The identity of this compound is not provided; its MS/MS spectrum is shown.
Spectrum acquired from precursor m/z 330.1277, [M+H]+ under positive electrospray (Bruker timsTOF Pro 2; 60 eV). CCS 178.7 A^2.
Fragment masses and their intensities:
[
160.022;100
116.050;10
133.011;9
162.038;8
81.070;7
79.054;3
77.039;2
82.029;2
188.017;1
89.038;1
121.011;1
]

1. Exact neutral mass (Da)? 329.1198
2. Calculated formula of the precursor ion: C17H20N3O2S+
3. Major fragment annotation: 162.038 C9H8NS+, 160.022 C9H6NS+, 116.050 C8H6N+, 81.070 C6H9+, 79.054 C6H7+
4. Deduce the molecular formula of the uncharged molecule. C17H19N3O2S
5. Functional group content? amide, benzene ring, piperidine, thiazole
6. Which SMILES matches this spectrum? CC1CCC(C(N)=O)CN1C(=O)c1cnc(-c2ccccc2)s1
